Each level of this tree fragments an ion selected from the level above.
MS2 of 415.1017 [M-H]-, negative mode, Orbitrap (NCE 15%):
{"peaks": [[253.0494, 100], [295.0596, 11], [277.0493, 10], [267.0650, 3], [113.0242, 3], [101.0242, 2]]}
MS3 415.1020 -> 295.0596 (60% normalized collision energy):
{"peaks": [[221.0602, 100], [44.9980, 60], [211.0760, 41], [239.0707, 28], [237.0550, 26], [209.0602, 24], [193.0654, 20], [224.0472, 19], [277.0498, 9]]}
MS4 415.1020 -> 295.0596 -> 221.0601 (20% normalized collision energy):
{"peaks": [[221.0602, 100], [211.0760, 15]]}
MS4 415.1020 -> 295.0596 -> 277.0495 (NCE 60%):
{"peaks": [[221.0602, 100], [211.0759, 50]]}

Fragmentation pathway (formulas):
C21H19O9- -(C4H8O4)-> C17H11O5- -(C2H2O3)-> C15H9O2-
C21H19O9- -(C4H8O4)-> C17H11O5- -(H2O)-> C17H9O4-
1. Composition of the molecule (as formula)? C21H20O9
2. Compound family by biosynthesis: Polyketides > Polycyclic aromatic polyketides > Anthraquinones and anthrones
3. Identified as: Chrysophanein
4. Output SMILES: Cc1cc(OC2OC(CO)C(O)C(O)C2O)c2c(c1)C(=O)c1cccc(O)c1C2=O
5. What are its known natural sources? Picramnia latifolia
